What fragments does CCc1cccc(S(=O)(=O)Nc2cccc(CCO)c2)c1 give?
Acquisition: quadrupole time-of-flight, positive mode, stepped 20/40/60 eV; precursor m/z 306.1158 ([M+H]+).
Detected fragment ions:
[
m=288.1057 i=41 <C16H18NO2S+>
m=194.0965 i=13
m=180.0807 i=13
m=137.0839 i=100 <C8H11NO+>
m=119.0730 i=57 <C8H9N+>
m=118.0656 i=19 <C8H8N+>
m=106.0655 i=65 <C7H8N+>
m=94.0653 i=26 <C6H8N+>
]
Collision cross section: 171.0
